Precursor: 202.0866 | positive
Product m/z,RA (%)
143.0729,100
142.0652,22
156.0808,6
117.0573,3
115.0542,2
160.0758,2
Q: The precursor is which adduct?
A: [M+H]+
Q: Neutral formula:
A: C12H11NO2
Q: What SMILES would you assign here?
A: O=C(O)CCc1ccc2cccnc2c1
Q: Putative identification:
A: 3-(quinolin-7-yl)propanoic acid
Q: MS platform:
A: Orbitrap ID-X
Q: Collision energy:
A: 60% (normalized)
